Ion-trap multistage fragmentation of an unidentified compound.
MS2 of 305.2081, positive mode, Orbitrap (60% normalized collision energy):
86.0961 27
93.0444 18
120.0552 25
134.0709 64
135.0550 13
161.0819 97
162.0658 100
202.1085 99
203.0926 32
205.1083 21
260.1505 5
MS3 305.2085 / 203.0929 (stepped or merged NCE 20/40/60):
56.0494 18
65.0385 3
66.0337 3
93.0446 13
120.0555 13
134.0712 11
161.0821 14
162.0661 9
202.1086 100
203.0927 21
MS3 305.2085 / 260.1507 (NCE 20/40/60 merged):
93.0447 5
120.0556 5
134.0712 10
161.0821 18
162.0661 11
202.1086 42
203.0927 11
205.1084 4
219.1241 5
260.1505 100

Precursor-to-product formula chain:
C15H25N6O+, minus C5H14N2 gives C10H11N4O+
C15H25N6O+, minus C2H7N gives C13H18N5O+
Which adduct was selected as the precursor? [M+H]+. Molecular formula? C15H24N6O. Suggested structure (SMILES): Cc1nn(C)c(-n2ccnc2C)c1C(=O)NC(C)CN(C)C.
